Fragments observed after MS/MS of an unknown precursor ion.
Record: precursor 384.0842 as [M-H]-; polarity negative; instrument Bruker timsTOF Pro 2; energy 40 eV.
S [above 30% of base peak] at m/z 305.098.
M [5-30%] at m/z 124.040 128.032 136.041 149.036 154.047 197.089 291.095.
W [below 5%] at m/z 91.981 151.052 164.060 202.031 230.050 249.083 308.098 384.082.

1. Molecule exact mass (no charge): 385.0908
2. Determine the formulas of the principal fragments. 291.095 C15H13F2N2O2-; 197.089 C10H11F2N2-; 136.041 C7H6NO2-
3. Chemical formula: C16H17F2N3O4S
4. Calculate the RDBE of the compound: 9
5. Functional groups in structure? amide; aniline nitrogen; sulfonamide; benzene ring; piperazine; furan; aryl fluoride
6. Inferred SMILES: N1(C(=O)c2ccc(S(=O)(=O)NC)o2)CCN(c2cc(F)ccc2F)CC1
